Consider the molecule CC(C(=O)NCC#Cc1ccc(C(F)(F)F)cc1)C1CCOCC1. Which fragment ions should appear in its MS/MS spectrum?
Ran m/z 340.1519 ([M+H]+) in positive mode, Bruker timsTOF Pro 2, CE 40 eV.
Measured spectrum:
[201.0532: 10; 183.0424: 100 (C10H6F3+); 182.0335: 2 (C10H5F3+); 181.0464: 4; 141.0916: 5 (C8H13O2+); 133.0456: 6; 113.0966: 8 (C7H13O+); 97.0657: 73 (C6H9O+); 96.0815: 2 (C6H10N+); 95.0861: 15 (C7H11+); 83.0860: 3 (C6H11+); 83.0500: 77 (C5H7O+); 79.0547: 2 (C6H7+)]
